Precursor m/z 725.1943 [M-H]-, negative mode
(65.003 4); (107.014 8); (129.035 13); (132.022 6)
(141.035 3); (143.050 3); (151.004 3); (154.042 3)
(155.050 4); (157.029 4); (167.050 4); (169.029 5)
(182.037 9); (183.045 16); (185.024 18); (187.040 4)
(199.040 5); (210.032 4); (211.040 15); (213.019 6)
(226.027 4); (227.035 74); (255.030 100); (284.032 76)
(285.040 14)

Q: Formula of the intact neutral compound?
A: C32H38O19
Q: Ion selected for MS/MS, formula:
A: C32H37O19-
Q: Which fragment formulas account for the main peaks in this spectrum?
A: 285.040 C15H9O6-; 284.032 C15H8O6-; 255.030 C14H7O5-; 151.004 C7H3O4-; 132.022 C8H4O2-; 107.014 C6H3O2-; 65.003 C4HO-
Q: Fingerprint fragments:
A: 151.004 = flavonoid A-ring RDA ion (1,3A-)
Q: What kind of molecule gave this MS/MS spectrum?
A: Flavonoids
Q: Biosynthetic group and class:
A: Shikimates and Phenylpropanoids; Flavonoids
Q: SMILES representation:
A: CC1OC(OCC2OC(Oc3c(-c4ccc(O)cc4)oc4cc(O)cc(O)c4c3=O)C(OC3OCC(O)C(O)C3O)C(O)C2O)C(O)C(O)C1O
Q: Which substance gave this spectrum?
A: Camelliaside B
Q: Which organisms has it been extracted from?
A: Vicia faba, Phaseolus vulgaris and others
Q: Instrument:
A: Orbitrap ID-X, MSn scans merged into one pseudo-MS2
Q: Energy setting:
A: stepped or merged NCE 20/40/45/60
